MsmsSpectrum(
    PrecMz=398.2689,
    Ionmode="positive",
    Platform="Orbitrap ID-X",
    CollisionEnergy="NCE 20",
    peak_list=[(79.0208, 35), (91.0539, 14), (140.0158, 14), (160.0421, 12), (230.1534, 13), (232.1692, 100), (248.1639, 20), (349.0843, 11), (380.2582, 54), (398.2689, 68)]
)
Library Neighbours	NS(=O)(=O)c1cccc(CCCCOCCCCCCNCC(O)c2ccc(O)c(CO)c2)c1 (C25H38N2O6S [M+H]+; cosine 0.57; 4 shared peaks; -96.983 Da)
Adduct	[M+H-H2O]+
Neutral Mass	415.2723
Formula	C25H37NO4
Rdbe	8
